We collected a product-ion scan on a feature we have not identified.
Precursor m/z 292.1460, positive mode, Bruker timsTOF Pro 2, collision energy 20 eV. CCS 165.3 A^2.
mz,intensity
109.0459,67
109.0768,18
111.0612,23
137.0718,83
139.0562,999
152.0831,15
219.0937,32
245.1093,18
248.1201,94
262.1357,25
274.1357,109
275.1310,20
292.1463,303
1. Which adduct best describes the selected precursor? [M+H]+
2. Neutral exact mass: 291.1383
3. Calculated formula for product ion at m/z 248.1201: C13H15FN3O+
4. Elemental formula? C15H18FN3O2
5. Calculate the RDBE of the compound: 8
6. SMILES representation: O(C)c1ccc(F)cc1CNC1CCOC1c1ccn[nH]1
7. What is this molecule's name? (2S,3S)-N-[(5-fluoro-2-methoxyphenyl)methyl]-2-(1H-pyrazol-5-yl)oxolan-3-amine
